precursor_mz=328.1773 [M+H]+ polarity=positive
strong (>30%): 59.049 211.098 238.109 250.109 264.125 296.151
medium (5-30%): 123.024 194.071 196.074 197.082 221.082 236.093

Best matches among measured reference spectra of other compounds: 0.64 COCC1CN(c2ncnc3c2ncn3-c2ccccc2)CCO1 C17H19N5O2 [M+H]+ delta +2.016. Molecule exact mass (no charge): 327.1695. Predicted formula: C17H21N5O2. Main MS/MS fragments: 296.151 C16H18N5O+, 264.125 C15H14N5+, 250.109 C14H12N5+, 236.093 C13H10N5+, 221.082 C13H9N4+, 59.049 C3H7O+. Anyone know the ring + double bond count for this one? 10. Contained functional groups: methoxy; benzene ring; pyrazole; pyrimidine. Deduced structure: COCCN(CCOC)c1ncnc2c1cnn2-c1ccccc1. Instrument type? Orbitrap ID-X. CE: NCE 60.
